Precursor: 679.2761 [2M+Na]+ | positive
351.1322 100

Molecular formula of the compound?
C18H20N2O4
Top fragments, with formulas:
351.1322 C18H20N2NaO4+
Instrument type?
Bruker timsTOF Pro 2
Collision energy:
40 eV
Collision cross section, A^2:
268.3
